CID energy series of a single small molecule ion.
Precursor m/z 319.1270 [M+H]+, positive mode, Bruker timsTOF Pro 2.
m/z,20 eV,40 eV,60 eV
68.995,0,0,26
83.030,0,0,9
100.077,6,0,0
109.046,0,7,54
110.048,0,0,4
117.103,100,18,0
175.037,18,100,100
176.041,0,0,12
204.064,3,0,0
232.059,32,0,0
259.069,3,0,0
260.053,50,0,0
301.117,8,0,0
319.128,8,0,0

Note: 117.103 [C5H13N2O+] is the top peak at low CE, replaced by 175.037 [C8H6F3O+] once the energy is high.
1. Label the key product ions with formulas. 260.053 C11H9F3NO3+; 232.059 C10H9F3NO2+; 175.037 C8H6F3O+; 117.103 C5H13N2O+; 68.995 CF3+
2. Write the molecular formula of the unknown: C14H17F3N2O3
3. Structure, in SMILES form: CC(C)NC(=O)CNC(=O)Cc1ccc(OC(F)(F)F)cc1
